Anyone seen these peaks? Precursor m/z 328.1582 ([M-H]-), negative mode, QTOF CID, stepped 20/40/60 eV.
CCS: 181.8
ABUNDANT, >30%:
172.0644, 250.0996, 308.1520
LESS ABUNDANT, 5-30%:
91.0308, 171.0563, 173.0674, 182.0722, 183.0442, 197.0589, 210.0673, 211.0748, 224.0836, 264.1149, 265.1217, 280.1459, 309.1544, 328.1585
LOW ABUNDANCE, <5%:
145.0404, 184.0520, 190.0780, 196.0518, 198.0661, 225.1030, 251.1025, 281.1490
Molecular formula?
C17H20FN5O
Neutral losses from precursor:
FH (hydrogen fluoride) to 308.1520
Functional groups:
amide, benzene ring, aryl fluoride
Inferred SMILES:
CC(CC(=O)Nc1cc(-n2nnnc2C2CC2)ccc1F)C1CC1
